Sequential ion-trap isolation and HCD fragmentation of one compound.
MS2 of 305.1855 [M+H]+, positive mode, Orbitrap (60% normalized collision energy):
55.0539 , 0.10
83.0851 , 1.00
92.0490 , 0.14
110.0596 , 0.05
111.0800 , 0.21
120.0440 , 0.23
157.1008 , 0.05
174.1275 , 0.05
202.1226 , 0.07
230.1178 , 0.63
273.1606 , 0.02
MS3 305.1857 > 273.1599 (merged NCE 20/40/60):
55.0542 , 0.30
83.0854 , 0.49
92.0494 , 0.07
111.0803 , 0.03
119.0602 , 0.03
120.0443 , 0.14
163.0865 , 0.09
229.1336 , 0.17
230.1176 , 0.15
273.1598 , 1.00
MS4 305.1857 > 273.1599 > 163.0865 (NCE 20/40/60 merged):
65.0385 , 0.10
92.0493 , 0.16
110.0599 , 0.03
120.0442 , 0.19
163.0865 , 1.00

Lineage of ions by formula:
C17H25N2O3+ -(CH4O)-> C16H21N2O2+ -(C7H10O)-> C9H11N2O+
- Which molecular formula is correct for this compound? C17H24N2O3
- Inferred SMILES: COCCNC(=O)c1cccc(NC(=O)C2CCCCC2)c1
